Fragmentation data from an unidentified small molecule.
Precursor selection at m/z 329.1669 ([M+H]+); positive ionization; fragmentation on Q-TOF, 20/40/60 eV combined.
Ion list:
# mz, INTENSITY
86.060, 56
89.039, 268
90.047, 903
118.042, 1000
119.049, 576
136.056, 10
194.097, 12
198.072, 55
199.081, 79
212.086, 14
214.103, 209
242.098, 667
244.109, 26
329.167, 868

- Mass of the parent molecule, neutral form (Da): 328.1587
- Which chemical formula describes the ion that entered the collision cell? C19H22FN2O2+
- Determine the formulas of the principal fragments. 242.098 C15H13FNO+, 214.103 C14H13FN+, 199.081 C13H10FN+, 119.049 C8H7O+, 118.042 C8H6O+, 90.047 C7H6+, 89.039 C7H5+, 86.060 C4H8NO+
- What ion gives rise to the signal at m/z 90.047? C7H6+
- Determine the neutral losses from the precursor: C4H9NO (morpholine) to 242.098
- So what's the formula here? C19H21FN2O2
- Sum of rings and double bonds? 10
- Which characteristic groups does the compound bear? amide, tertiary amine, benzene ring, morpholine, aryl fluoride
- Structure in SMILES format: Cc1ccc(NC(=O)c2ccc(CN3CCOCC3)cc2)cc1F
